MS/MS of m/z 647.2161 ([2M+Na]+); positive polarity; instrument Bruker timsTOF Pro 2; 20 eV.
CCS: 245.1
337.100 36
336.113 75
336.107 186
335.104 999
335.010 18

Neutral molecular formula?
C14H20N2O4S
